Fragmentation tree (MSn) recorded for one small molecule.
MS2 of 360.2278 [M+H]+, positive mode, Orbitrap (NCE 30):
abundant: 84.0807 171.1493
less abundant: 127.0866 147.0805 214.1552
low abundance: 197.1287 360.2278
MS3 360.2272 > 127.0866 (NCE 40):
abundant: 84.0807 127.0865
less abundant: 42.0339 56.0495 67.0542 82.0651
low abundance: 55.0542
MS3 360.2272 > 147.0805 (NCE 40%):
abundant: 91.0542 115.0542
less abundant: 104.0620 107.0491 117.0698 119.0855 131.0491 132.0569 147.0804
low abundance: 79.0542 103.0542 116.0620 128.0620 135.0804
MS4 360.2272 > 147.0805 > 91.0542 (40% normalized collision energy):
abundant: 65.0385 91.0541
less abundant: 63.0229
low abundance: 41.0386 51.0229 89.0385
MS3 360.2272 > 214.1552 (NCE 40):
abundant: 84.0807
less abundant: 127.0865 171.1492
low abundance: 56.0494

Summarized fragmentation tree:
C20H30N3O3+ -(C14H19NO2)-> C6H11N2O+
C20H30N3O3+ -(C10H19N3O2)-> C10H11O+ -(C3H4O)-> C7H7+
C20H30N3O3+ -(C10H10O)-> C10H20N3O2+
FORMULA	C20H29N3O3
SMILES	COc1cccc2c1CCC2NC(=O)N1CCCC1CN1CCOCC1
